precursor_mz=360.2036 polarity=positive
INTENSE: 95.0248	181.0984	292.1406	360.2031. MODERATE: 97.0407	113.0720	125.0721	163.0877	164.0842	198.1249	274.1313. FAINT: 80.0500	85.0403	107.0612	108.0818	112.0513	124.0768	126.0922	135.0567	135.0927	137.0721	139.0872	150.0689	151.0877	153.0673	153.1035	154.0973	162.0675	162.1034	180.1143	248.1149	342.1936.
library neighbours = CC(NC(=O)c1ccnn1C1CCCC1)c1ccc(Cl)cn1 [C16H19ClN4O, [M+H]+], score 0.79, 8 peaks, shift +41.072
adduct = [M+H]+
formula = C18H25N5O3
fragments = 292.1406 C13H18N5O3+, 181.0984 C9H13N2O2+, 163.0877 C9H11N2O+, 125.0721 C6H9N2O+, 95.0248 C4H3N2O+
rdbe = 9
smiles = CCn1cc(OC2COCC2NC(=O)c2ccnn2CC2CCC2)cn1
name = 1-(cyclobutylmethyl)-N-[(3S,4S)-4-[(1-ethyl-1H-pyrazol-4-yl)oxy]oxolan-3-yl]-1H-pyrazole-5-carboxamide
instrument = Bruker timsTOF Pro 2
collision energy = stepped 20/40/60 eV
ccs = 187.4
